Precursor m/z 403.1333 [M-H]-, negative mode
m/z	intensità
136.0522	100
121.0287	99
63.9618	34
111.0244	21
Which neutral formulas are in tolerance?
C20H24N2O5S (0.0 ppm), C12H24Cl2F2N8O (-3.1 ppm), C21H20N6OS (-3.3 ppm), C23H23F3OS (-3.9 ppm); 83 CHNOPSFCl formulas within 5 ppm
Which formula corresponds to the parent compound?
C20H24N2O5S
Give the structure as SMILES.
COc1ccc(CC(=O)Nc2cc(N3CCCS3(=O)=O)ccc2C)cc1OC
Instrument:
Orbitrap ID-X
Energy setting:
NCE 60%
